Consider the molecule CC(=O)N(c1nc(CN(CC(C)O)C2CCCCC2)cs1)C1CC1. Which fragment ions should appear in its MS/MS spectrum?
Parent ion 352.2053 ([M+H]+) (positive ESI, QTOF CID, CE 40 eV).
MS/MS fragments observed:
low abundance (≤ 5 %) | 167.0273 [C7H7N2OS+] 197.0558
less abundant (5–30 %) | 100.0220 [C4H6NS+] 113.0297 119.0607 126.0372 136.0221 [C7H6NS+]
abundant (> 30 %) | 120.0686 128.0170 153.0486 [C7H9N2S+] 195.0590 [C9H11N2OS+]
Ion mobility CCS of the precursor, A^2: 184.6
